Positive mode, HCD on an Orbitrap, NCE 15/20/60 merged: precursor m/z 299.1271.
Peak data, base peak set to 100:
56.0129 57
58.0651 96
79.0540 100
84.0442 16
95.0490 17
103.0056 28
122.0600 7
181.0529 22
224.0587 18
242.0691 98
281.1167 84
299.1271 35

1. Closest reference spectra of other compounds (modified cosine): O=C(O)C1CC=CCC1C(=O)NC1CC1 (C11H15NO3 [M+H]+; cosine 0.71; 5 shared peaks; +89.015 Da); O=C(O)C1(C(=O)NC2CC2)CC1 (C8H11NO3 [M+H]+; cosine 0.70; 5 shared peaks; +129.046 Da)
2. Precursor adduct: [M+H]+
3. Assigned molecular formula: C13H19ClN4O2
4. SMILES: O=C(NC1CC(Cn2cc(Cl)cn2)CC1O)N1CCC1
